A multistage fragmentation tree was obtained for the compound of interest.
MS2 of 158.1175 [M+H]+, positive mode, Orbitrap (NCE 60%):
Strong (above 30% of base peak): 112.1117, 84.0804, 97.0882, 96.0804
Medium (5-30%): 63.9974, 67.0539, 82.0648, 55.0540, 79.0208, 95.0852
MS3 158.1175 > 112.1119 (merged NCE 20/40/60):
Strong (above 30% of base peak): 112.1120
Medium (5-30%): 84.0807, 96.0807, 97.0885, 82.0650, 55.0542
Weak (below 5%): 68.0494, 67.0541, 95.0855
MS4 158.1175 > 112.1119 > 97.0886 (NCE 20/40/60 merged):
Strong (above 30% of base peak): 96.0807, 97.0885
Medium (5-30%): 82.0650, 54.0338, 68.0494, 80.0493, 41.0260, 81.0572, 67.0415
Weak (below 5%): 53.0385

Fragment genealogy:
C8H16NO2+ -(CH2O2)-> C7H14N+ -(CH3)-> C6H11N+
Formula: C8H15NO2
Smiles: CC1(C)CCCNC1C(=O)O
